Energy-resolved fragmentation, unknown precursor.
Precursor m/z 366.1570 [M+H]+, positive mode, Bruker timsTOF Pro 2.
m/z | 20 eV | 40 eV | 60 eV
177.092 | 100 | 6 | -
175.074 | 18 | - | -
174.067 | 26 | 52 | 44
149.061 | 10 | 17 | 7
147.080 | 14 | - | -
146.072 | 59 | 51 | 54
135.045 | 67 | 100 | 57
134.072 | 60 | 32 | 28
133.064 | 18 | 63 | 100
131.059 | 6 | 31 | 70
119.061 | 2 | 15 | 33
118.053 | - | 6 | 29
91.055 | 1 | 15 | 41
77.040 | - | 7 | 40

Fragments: 177.092 C11H13O2+; 175.074 C11H11O2+; 149.061 C9H9O2+; 147.080 C10H11O+; 135.045 C8H7O2+; 91.055 C7H7+; 77.040 C6H5+
Formula: C19H19N5O3
Smiles: CC1(C)Cc2cccc(OCC(=O)Nc3cccc(-n4cnnn4)c3)c2O1
